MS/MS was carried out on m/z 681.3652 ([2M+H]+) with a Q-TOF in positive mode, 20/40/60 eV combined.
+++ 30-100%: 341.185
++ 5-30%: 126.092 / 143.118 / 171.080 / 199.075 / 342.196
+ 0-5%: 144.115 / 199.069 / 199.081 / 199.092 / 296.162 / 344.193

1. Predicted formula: C20H24N2O3
2. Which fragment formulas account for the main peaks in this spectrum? 341.185 C20H25N2O3+; 199.075 C13H11O2+; 143.118 C7H15N2O+
3. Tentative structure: O=C(Cc1coc2cc3c(cc12)CCC3)N1CC(C(N)=O)CCC1C
